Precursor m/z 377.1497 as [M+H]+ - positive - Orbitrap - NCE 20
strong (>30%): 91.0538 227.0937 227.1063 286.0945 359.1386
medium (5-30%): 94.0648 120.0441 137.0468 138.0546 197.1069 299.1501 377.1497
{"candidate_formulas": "C22H20N2O4 (+0.3 ppm), C15H26ClN4O3P (-1.8 ppm), C15H22F6N2S (+4.3 ppm); 57 CHNOPSFCl formulas within 5 ppm", "formula": "C22H20N2O4", "smiles": "COc1cccc(C=NNc2ccccc2C(=O)O)c1OCc1ccccc1"}
